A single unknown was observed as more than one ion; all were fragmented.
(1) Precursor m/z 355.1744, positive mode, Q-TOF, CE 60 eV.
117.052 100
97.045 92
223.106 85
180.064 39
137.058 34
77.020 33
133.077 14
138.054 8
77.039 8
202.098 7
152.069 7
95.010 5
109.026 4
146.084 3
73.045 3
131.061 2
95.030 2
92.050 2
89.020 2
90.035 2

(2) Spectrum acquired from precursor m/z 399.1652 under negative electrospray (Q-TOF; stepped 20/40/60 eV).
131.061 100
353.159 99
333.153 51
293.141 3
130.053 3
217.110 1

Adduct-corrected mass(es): 354.1671 from 355.1744 as [M+H]+; 354.1670 from 399.1652 as [M+HCOO]-.
formula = C17H21F3N4O
fragments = from the [M+H]+ precursor, 223.106 C9H14F3N2O+; 180.064 C7H9F3NO+; 137.058 C6H8F3+; 117.052 C6H7F2+; 97.045 C6H6F+
smiles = Cc1nc2ccccc2n1CCNC(=O)N1CCCC(C(F)(F)F)C1
